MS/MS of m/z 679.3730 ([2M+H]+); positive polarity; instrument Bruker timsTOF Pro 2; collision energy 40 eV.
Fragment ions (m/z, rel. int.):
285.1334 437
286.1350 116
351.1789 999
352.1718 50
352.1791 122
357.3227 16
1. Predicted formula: C21H25NO3
2. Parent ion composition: C42H51N2O6+
